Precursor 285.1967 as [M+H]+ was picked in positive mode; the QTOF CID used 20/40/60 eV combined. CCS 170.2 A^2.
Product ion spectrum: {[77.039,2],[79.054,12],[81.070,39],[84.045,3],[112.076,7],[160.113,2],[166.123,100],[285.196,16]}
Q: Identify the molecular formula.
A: C18H24N2O
Q: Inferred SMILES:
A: CC(CNC(=O)C1CC=CCC1)N1CCc2ccccc21
